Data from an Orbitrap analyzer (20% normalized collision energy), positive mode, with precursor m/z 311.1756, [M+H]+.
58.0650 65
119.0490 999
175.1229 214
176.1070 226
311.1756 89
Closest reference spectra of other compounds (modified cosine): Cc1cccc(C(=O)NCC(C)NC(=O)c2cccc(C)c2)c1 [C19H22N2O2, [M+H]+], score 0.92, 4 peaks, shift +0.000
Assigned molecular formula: C19H22N2O2
Unsaturation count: 10
Propose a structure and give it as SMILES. c1ccc(C(=O)NC(C)CNC(=O)c2ccccc2C)c(C)c1
